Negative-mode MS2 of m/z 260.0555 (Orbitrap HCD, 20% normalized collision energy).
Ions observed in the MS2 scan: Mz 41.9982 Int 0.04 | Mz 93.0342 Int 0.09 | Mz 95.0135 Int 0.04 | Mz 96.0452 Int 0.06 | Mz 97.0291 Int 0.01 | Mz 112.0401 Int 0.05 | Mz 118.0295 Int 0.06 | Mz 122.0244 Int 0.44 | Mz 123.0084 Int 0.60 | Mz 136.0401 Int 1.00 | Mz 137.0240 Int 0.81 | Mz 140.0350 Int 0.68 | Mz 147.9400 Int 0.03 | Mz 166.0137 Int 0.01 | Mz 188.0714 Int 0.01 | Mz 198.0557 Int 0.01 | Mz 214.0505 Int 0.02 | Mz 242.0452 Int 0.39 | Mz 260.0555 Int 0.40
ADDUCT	[M-H]-
FRAGMENTS	242.0452 C13H8NO4-; 140.0350 C6H6NO3-; 137.0240 C7H5O3-; 136.0401 C7H6NO2-; 123.0084 C6H3O3-; 122.0244 C6H4NO2-; 118.0295 C7H4NO-; 93.0342 C6H5O-
NEUTRAL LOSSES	H2O (water) to 242.0452
DIAGNOSTIC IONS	41.9982 = cyanate
FORMULA	C13H11NO5
RDBE	9
SMILES	O=C(NC1=CC(=O)C2OC2C1O)c1ccccc1O
NAME	(+)-DHMEQ
